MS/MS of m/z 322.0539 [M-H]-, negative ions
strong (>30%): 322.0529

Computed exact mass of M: 323.0616. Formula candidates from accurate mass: C16H15F2NS2 (-0.7 ppm), C18H13NO3S (-1.4 ppm), C15H11F2NO5 (+2.0 ppm); 37 CHNOPSFCl formulas within 5 ppm. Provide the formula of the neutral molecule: C18H13NO3S. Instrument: Orbitrap ID-X. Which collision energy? 20% (normalized).
